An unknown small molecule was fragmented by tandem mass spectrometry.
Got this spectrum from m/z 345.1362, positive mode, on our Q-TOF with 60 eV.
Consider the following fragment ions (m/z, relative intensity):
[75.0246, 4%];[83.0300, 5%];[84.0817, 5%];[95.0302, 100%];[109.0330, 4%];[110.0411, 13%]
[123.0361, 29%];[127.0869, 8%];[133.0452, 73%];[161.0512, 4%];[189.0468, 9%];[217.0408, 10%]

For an [M+H]+ ion, the uncharged species has mass 345.1362 - 1.0073 = 344.1289 Da.
Taking C17H17FN4O3 from the 73 candidates at 10 ppm (+1.3 ppm error, RDBE 11).
The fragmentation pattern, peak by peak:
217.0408 C11H6FN2O2+, loss of C6H12N2O
189.0468 C10H6FN2O+, loss of C7H12N2O2
161.0512 C9H6FN2+, loss of C8H12N2O3
127.0869 C6H11N2O+, loss of C11H7FN2O2
95.0302 C6H4F+, loss of C11H14N4O3
84.0817 C5H10N+, loss of C12H8FN3O3
These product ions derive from CC1C(=O)NCCCN1C(=O)c1ccc(=O)n(-c2ccc(F)cc2)n1, molecular formula C17H17FN4O3.
